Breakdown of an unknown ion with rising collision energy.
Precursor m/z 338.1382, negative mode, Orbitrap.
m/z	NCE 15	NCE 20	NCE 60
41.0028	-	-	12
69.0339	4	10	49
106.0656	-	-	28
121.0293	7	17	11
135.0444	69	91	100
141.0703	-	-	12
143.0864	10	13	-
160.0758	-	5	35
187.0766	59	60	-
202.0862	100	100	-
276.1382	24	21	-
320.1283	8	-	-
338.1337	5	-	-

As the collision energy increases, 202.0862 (C12H12NO2-) gives way to 135.0444 (C8H7O2-) as the dominant ion.
1. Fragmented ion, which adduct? [M-H]-
2. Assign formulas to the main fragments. 202.0862 C12H12NO2-; 187.0766 C12H11O2-; 160.0758 C10H10NO-; 135.0444 C8H7O2-; 121.0293 C7H5O2-; 106.0656 C7H8N-; 69.0339 C4H5O-; 41.0028 C2HO-
3. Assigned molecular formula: C20H21NO4
4. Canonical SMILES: Cc1ccc(NC(=O)CCCC(=O)OCC(=O)c2ccccc2)cc1
